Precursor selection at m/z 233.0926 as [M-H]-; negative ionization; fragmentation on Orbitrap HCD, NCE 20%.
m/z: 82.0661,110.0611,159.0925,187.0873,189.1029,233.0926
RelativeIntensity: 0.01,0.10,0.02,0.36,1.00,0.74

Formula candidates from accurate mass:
C10H16F2N2S (-1.5 ppm), C12H14N2O3 (-2.4 ppm), C7H14F4N2O2 (+3.1 ppm); 5 CHNOPSFCl formulas within 5 ppm
Best-fit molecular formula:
C12H14N2O3
Major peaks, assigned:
189.1029 C11H13N2O-, 187.0873 C11H11N2O-, 110.0611 C6H8NO-
Moieties:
carboxylic acid, amide, pyridine, piperidine
Enter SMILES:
O=C(O)C1CCCCN1C(=O)c1cccnc1
